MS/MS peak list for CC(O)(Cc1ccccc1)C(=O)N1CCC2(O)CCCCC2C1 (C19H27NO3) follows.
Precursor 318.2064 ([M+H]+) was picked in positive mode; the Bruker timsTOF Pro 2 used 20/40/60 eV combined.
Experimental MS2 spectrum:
MZ = [138.1281,300.1963,164.1074,135.0809,318.2071,109.1016,117.0703,282.1861,182.1182,136.1125,122.0972,93.0704,136.0776,91.0547,121.1018,115.0547]
RelativeIntensity = [100,41,25,16,15,14,13,12,11,10,9,9,8,8,6,6]
annotation = ["C9H16N+","C19H26NO2+","C10H14NO+","C9H11O+","C19H28NO3+","C8H13+","C9H9+","C19H24NO+","C10H16NO2+","C9H14N+","C8H12N+","C7H9+","C8H10NO+","C7H7+","C9H13+","C9H7+"]
Collision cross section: 174.3
